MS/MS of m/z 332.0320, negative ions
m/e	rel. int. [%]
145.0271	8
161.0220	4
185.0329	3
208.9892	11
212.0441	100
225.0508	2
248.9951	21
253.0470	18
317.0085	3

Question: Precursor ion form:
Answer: [M-H]-
Question: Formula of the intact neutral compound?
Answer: C12H10F3N3O3S
Question: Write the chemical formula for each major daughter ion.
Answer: 208.9892 C7H4F3O2S-; 145.0271 C7H4F3-
Question: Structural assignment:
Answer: c1(C(F)(F)F)ccc(S(=O)(=O)Nc2ncc(OC)cn2)cc1
Question: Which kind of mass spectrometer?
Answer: Bruker timsTOF Pro 2
Question: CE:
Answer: 40 eV
Question: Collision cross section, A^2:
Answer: 168.3
